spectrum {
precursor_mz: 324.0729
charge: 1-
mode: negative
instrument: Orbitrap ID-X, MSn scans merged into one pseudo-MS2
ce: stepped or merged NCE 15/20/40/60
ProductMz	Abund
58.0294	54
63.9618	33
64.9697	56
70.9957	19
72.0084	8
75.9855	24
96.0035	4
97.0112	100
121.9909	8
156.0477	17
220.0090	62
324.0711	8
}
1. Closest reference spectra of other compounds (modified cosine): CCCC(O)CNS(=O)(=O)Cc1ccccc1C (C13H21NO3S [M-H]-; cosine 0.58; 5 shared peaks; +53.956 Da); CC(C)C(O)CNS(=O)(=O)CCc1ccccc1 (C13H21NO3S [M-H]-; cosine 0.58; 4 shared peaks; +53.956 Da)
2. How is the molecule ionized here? [M-H]-
3. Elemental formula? C15H19NO3S2
4. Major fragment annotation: 97.0112 C5H5S-; 75.9855 CH2NOS-; 64.9697 HO2S-; 63.9618 O2S-; 58.0294 C2H4NO-
5. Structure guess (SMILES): Cc1ccsc1C(O)CNS(=O)(=O)CCc1ccccc1
